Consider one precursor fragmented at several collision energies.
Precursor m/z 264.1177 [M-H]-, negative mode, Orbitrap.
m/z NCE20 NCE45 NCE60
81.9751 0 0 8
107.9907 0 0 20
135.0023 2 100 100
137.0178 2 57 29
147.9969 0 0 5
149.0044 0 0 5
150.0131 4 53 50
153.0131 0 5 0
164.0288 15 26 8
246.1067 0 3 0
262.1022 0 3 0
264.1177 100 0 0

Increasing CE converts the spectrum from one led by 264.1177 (C13H18N3OS-) to one led by 135.0023 (C6H3N2S-).
formula	C13H19N3OS
smiles	CC(C)(C)CC(O)CNc1ncnc2ccsc12
